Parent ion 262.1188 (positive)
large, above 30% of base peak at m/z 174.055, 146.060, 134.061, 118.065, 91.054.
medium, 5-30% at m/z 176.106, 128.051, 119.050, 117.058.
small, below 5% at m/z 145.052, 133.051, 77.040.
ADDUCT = [M+H]+
NEUTRAL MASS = 261.1113
FORMULA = C13H15N3O3
PRECURSOR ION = C13H16N3O3+
FRAGMENTS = 119.050 C8H7O+, 91.054 C7H7+, 77.040 C6H5+
GROUPS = carboxylic acid; benzene ring
SMILES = Cc1c(C(=O)O)nnn1-c1ccc(OC(C)C)cc1
NAME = 5-methyl-1-[4-(propan-2-yloxy)phenyl]-1H-1,2,3-triazole-4-carboxylic acid
INSTRUMENT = Bruker timsTOF Pro 2
COLLISION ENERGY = 40 eV
CCS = 164.1
